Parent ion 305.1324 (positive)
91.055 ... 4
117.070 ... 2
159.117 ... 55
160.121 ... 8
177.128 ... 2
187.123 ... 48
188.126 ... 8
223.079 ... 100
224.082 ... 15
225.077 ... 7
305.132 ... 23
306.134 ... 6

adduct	[M+H]+
candidate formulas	C13H21FN2O3S (-1.9 ppm), C16H20N2O2S (+1.9 ppm), C18H21ClO2 (+7.0 ppm); 42 CHNOPSFCl formulas within 10 ppm
formula	C16H20N2O2S
diagnostic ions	91.055 = benzyl/tropylium
name	1-[(4-cyclohexylphenyl)sulfonyl]-3-methylpyrazole
smiles	Cc1ccn(S(=O)(=O)c2ccc(C3CCCCC3)cc2)n1
instrument	Bruker timsTOF Pro 2
collision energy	20 eV
ccs	175.8
